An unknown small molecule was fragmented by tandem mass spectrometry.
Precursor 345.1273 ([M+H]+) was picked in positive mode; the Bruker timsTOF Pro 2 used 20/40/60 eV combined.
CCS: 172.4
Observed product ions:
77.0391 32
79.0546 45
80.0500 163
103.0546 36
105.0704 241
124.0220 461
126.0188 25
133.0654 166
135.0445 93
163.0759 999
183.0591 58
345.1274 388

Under [M+H]+, neutral M equals 345.1273 - 1.0073 = 344.1200 Da.
formula_candidates=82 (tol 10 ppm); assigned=C18H20N2O3S; error=+1.6 ppm; rdbe=10
Main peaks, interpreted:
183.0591 C8H11N2OS+, loss of C10H10O2
163.0759 C10H11O2+, loss of C8H10N2OS
133.0654 C9H9O+, loss of C9H12N2O2S
124.0220 C6H6NS+, loss of C12H15NO3
105.0704 C8H9+, loss of C10H12N2O3S
80.0500 C5H6N+, loss of C13H15NO3S
79.0546 C6H7+, loss of C12H14N2O3S
Pretty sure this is CC(C)(NC(=O)CSCc1ccncc1)c1ccc2c(c1)OCO2 - formula checks out as C18H20N2O3S.
